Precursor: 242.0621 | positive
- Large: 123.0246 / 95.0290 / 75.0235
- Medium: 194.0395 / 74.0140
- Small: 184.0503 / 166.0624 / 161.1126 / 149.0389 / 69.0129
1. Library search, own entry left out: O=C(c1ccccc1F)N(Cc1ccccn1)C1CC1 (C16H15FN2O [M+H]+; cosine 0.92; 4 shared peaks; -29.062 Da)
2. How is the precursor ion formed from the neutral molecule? [M+H-H2O]+
3. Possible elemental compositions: C14H10FNO3 (+3.5 ppm), C7H18NO5PS (+4.1 ppm), C6H15ClFN5OS (-6.2 ppm), C9H19ClFNS2 (+8.6 ppm); 29 CHNOPSFCl formulas within 10 ppm
4. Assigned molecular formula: C14H10FNO3
5. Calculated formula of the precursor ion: C14H9FNO2+
6. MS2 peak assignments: 194.0395 C13H5FN+; 123.0246 C7H4FO+; 95.0290 C6H4F+; 74.0140 C6H2+
7. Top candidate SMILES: O=C(O)c1cccc(NC(=O)c2ccc(F)cc2)c1
8. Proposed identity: 3-(4-fluorobenzamido)benzoic acid
9. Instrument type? Bruker timsTOF Pro 2
10. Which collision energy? 60 eV
11. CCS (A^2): 152.8
